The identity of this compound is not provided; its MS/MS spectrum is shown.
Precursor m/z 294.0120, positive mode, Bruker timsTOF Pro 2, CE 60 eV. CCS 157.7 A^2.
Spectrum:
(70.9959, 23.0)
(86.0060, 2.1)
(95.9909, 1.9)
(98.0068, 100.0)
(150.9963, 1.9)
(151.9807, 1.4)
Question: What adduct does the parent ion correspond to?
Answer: [M+H]+
Question: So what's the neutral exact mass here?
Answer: 293.0041
Question: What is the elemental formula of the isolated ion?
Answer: C10H8N5O2S2+
Question: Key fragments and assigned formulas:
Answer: 98.0068 C4H4NS+
Question: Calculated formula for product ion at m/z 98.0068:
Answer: C4H4NS+
Question: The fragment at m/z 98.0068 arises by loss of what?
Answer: C6H4N4O2S
Question: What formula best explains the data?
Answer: C10H7N5O2S2
Question: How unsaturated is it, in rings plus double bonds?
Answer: 10
Question: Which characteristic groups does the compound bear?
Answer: ester; thiophene; thiazole
Question: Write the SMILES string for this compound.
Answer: O=C(OCc1cncs1)c1sccc1-n1cnnn1
